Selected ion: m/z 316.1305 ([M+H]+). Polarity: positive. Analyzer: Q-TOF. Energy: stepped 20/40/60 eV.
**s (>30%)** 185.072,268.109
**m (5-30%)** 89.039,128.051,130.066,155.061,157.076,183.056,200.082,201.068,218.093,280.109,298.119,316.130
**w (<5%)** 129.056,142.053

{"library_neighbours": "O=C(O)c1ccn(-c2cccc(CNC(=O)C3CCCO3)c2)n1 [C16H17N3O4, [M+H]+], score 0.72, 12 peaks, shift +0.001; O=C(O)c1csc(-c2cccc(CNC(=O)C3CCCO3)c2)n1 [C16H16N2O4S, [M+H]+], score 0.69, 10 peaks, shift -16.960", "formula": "C16H17N3O4", "fragments": "268.109 C15H14N3O2+; 200.082 C11H10N3O+; 185.072 C11H9N2O+", "smiles": "O=C(O)c1ccn(-c2cccc(CNC(=O)C3CCOC3)c2)n1", "name": "1-(3-{[(oxolan-3-yl)formamido]methyl}phenyl)-1H-pyrazole-3-carboxylic acid"}
